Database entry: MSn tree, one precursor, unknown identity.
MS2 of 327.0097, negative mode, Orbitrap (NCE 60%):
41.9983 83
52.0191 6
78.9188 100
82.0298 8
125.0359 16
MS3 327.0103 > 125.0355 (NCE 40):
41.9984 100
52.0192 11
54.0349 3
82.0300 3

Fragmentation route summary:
C11H12BrN4O3- -(C6H7BrN2O)-> C5H5N2O2-
1. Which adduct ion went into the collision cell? [M-H]-
2. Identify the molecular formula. C11H13BrN4O3
3. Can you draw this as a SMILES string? Cn1cc(Br)cc(NC(=O)NC2(C(N)=O)CC2)c1=O
